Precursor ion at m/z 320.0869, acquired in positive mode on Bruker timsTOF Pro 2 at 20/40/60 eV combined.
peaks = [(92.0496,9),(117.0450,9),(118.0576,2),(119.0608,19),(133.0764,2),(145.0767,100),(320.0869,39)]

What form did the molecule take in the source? [M+H]+. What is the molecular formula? C15H14FN3O2S. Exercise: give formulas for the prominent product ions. 119.0608 C7H7N2+; 117.0450 C7H5N2+. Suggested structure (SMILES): c1(CNS(=O)(=O)c2ccc(F)cc2)cn2c(C)cccc2n1.
